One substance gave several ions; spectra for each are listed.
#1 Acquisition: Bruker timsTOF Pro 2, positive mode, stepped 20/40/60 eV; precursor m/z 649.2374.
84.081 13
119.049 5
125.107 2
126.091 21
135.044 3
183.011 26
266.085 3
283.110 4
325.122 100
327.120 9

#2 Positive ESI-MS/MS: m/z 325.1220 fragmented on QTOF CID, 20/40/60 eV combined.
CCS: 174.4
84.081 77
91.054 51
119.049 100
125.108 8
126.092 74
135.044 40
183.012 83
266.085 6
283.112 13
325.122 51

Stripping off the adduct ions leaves 324.1151 from 649.2374 as [2M+H]+; 324.1147 from 325.1220 as [M+H]+.
- Which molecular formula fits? C15H20N2O4S
- Fragment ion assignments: from the [M+H]+ precursor, 183.012 C8H7O3S+, 126.092 C7H12NO+, 119.049 C8H7O+, 91.054 C7H7+, 84.081 C5H10N+
- Annotated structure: CC(=O)N1CCC(NS(=O)(=O)c2ccc3c(c2)CCO3)CC1
